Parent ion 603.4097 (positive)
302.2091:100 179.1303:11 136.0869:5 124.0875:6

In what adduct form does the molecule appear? [2M+H]+. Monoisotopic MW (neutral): 301.2015. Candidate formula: C15H23N7. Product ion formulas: 302.2091 C15H24N7+, 179.1303 C9H15N4+, 136.0869 C7H10N3+, 124.0875 C6H10N3+. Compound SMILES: CCc1nc2n(n1)CC(NCc1nnc(C3CC3)n1C)CC2. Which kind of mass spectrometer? Bruker timsTOF Pro 2. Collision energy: 20/40/60 eV combined. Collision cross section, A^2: 234.2.
